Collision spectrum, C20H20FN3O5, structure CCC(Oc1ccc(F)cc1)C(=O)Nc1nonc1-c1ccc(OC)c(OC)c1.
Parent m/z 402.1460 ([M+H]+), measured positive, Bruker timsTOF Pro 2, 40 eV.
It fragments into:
163.0635   100
191.1075   86
125.0402   68 [C7H6FO+]
153.0716   55 [C9H10FO+]
165.0553   45
178.0507   37
261.1237   34
180.0659   28
245.0927   27
160.0891   27
205.0612   24 [C10H9N2O3+]
111.0247   20 [C6H4FO+]
230.0938   18
246.0981   16
217.0964   16
150.0552   14 [C8H8NO2+]
148.0395   13 [C8H6NO2+]
192.0665   12
204.0778   11
189.0665   11
Collision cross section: 192.1
